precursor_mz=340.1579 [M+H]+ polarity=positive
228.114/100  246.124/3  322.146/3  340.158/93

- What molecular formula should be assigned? C18H18FN5O
- Assign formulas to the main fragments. 228.114 C13H14N3O+
- What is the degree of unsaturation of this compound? 12
- State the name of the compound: N-(6-fluoropyridin-3-yl)-5-methyl-1-[2-(propan-2-yl)phenyl]-1H-1,2,4-triazole-3-carboxamide
- Translate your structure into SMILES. Cc1nc(C(=O)Nc2ccc(F)nc2)nn1-c1ccccc1C(C)C
- Instrument: Bruker timsTOF Pro 2
- Energy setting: 20 eV
- CCS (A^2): 187.3
